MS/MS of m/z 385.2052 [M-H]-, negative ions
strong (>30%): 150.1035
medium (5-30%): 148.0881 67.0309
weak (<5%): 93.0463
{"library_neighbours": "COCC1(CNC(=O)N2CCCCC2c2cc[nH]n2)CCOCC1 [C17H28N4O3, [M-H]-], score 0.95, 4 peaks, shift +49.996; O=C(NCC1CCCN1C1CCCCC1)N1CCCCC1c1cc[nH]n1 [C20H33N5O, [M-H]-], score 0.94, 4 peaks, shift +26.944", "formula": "C21H27FN4O2", "fragments": "150.1035 C8H12N3-, 148.0881 C8H10N3-", "rdbe": "10", "smiles": "O=C(NCC1(c2ccc(F)cc2)CCOCC1)N1CCCCC1c1cc[nH]n1", "name": "N-{[4-(4-fluorophenyl)oxan-4-yl]methyl}-2-(1H-pyrazol-3-yl)piperidine-1-carboxamide", "instrument": "Bruker timsTOF Pro 2", "collision_energy": "60 eV", "ccs": "187.9"}
